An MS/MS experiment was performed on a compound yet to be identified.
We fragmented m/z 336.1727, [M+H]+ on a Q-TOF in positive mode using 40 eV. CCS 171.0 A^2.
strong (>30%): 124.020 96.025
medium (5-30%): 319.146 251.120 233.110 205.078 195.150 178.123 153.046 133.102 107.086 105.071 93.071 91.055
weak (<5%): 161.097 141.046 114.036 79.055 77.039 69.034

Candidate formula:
C17H22FN3O3
What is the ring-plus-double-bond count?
8
Structure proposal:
NC(=O)C1CCOC1CC1CCN(C(=O)c2ccc(F)cn2)CC1
